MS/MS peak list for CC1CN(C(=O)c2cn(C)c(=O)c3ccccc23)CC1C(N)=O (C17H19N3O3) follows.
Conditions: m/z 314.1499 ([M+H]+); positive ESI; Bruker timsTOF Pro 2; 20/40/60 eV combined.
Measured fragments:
89.0393/13
103.0552/3
131.0500/7
143.0376/3 C9H5NO+
158.0611/9 C10H8NO+
186.0558/100 C11H8NO2+
314.1512/3 C17H20N3O3+
